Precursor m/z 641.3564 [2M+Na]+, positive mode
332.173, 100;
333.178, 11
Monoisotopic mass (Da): 309.1841. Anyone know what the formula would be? C19H23N3O. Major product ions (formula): 332.173 C19H23N3NaO+. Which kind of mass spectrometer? Bruker timsTOF Pro 2. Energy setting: 20 eV. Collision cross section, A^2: 253.0.
